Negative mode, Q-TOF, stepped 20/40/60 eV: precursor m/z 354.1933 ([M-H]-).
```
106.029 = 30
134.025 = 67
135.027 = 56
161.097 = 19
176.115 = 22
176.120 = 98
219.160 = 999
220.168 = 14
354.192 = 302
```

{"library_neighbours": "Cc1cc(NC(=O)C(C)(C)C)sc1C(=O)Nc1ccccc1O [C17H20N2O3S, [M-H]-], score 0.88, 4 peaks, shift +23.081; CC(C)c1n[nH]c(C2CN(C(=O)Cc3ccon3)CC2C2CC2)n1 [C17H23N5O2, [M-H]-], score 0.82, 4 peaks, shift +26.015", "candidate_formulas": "C19H25N5O2 (-0.7 ppm), C12H30FN7S2 (+5.0 ppm), C18H30ClN3O2 (-5.9 ppm); 30 CHNOPSFCl formulas within 10 ppm", "formula": "C19H25N5O2", "precursor_ion": "C19H24N5O2-", "fragments": "219.160 C12H19N4-, 176.120 C10H14N3-, 134.025 C7H4NO2-", "smiles": "CC(C)c1n[nH]c(C2CN(C(=O)Cc3ccc(=O)[nH]c3)CC2C2CC2)n1"}
